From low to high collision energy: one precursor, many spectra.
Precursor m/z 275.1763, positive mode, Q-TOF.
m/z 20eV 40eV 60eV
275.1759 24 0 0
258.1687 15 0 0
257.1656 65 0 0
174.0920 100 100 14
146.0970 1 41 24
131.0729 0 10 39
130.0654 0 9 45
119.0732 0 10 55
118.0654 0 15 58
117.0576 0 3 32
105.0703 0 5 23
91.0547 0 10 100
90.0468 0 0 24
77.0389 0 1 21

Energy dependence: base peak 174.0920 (C11H12NO+) at low CE -> 91.0547 (C7H7+) at high CE.
Q: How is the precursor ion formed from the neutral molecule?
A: [M+H]+
Q: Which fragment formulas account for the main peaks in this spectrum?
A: 257.1656 C16H21N2O+; 174.0920 C11H12NO+; 146.0970 C10H12N+; 131.0729 C9H9N+; 130.0654 C9H8N+; 119.0732 C8H9N+; 118.0654 C8H8N+; 117.0576 C8H7N+
Q: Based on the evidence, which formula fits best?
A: C16H22N2O2
Q: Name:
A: 1-[3-({[(1-hydroxycyclobutyl)methyl]amino}methyl)phenyl]pyrrolidin-2-one
Q: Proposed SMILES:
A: O=C1CCCN1c1cccc(CNCC2(O)CCC2)c1
